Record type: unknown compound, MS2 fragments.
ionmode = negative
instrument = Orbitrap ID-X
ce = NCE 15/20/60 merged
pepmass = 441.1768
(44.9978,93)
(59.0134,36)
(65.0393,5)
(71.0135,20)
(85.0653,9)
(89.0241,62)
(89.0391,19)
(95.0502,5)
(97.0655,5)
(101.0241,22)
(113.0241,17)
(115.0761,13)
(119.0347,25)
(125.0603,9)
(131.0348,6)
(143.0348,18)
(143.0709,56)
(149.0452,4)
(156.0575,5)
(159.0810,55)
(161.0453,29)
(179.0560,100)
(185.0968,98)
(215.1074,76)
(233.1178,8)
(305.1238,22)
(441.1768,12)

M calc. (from [M+HCOO]-): 441.1768 - 44.9982 = 396.1786 Da
54 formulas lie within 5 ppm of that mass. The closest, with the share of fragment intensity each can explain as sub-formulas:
C20H28O8 +0.5 ppm, 100%
C21H32O3S2 -1.7 ppm, 100%
C21H24N4O4 -2.9 ppm, 100%
Coverage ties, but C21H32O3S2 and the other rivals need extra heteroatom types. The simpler C20H28O8 is right (+0.5 ppm; RDBE 7).
Fragment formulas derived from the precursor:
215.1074 C14H15O2-, loss of C7H14O8
185.0968 C13H13O-, loss of C8H16O9
179.0560 C6H11O6-, loss of C15H18O4
161.0453 C6H9O5-, loss of C15H20O5
159.0810 C11H11O-, loss of C10H18O9
143.0709 C7H11O3-, loss of C14H18O7
89.0241 C3H5O3-, loss of C18H24O7
59.0134 C2H3O2-, loss of C19H26O8; acetate or sugar cross-ring ion
44.9978 CHO2-, loss of C20H28O8
Into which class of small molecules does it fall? Fatty Acyls
The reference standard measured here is Lobetyolin, C20H28O8, CC=CC#CC#CC(O)C(C=CCCCO)OC1OC(CO)C(O)C(O)C1O.
This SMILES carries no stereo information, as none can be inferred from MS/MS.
